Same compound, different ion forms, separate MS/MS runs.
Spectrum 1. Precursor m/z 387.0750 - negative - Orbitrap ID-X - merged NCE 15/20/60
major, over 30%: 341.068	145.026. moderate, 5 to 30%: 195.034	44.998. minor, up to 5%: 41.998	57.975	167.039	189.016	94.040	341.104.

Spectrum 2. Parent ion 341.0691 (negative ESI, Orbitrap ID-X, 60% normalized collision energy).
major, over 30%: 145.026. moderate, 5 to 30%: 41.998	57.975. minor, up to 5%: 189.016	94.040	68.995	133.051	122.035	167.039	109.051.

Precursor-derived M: 342.0768 from 387.0750 as [M+HCOO]-, 342.0764 from 341.0691 as [M-H]-.
FORMULA: C14H13F3N4OS
FRAGMENTS: from the [M-H]- precursor, 41.998 CNO-
SMILES: Cc1nnc(N2CC(NC(=O)c3ccccc3C(F)(F)F)C2)s1
NAME: N-[1-(5-Methyl-1,3,4-thiadiazol-2-yl)azetidin-3-yl]-2-(trifluoromethyl)benzamide
